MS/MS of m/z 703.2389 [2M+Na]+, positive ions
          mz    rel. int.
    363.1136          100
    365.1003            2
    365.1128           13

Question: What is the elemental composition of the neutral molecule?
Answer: C19H20N2O2S
Question: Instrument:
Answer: Bruker timsTOF Pro 2
Question: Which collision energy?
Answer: 20 eV
Question: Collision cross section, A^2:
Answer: 262.5
